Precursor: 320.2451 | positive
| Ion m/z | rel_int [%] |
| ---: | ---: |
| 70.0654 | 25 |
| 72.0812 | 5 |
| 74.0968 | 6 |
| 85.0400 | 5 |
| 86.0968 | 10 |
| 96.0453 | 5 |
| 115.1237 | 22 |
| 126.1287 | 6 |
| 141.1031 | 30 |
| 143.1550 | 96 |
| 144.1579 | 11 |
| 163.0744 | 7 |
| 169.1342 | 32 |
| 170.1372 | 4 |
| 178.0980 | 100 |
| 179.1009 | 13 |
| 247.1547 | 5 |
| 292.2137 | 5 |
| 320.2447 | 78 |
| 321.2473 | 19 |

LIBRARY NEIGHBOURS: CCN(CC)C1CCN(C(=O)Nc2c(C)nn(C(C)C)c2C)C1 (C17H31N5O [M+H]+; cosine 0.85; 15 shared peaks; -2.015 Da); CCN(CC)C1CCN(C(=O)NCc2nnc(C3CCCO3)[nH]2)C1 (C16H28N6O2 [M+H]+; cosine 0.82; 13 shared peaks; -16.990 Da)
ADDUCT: [M+H]+
NEUTRAL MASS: 319.2372
FORMULA: C17H29N5O
FRAGMENTS: 178.0980 C9H12N3O+, 169.1342 C9H17N2O+, 143.1550 C8H19N2+
SMILES: CCN(CC)C1CCN(C(=O)Nc2cnc(C(C)(C)C)nc2)C1
INSTRUMENT: Bruker timsTOF Pro 2
COLLISION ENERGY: stepped 20/40/60 eV
CCS: 188.0
